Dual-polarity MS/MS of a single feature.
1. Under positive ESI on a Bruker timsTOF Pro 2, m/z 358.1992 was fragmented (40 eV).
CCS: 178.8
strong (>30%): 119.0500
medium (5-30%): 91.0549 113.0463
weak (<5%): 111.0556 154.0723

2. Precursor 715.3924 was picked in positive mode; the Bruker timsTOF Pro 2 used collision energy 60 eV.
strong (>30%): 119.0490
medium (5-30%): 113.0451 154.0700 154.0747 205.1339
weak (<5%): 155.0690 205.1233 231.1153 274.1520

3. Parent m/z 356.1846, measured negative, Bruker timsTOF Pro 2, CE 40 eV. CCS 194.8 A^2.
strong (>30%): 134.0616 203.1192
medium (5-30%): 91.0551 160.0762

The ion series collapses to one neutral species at 357.1919 from 358.1992 as [M+H]+, 357.1926 from 715.3924 as [2M+H]+, 357.1919 from 356.1846 as [M-H]-.
Formula: C17H23N7O2
Fragments: from the [M-H]- precursor, 203.1192 C12H15N2O-; 160.0762 C10H10NO-; 134.0616 C8H8NO-; 91.0551 C7H7-
Smiles: Cc1ccc(C(=O)N2CCN(C(=O)NC(C)c3nnnn3C)CC2)cc1
Name: N-[1-(1-methyl-1H-1,2,3,4-tetrazol-5-yl)ethyl]-4-(4-methylbenzoyl)piperazine-1-carboxamide
